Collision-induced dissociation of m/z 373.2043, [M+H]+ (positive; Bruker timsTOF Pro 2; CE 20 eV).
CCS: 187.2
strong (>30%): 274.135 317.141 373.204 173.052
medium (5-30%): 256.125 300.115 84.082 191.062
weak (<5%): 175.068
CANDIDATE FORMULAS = C20H25FN4O2 (+2.3 ppm), C12H24N10O4 (-3.2 ppm), C21H34Cl2O (-4.4 ppm), C15H32O10 (-6.8 ppm), C15H34ClN2O4P (+6.9 ppm); 63 CHNOPSFCl formulas within 10 ppm
FORMULA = C20H25FN4O2
FRAGMENTS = 317.141 C16H18FN4O2+, 300.115 C16H15FN3O2+, 274.135 C15H17FN3O+, 256.125 C15H15FN3+, 173.052 C10H6FN2+
SMILES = CC(C)(C)NC(=O)N1CCC(NC(=O)c2cc(F)cc3cccnc23)CC1
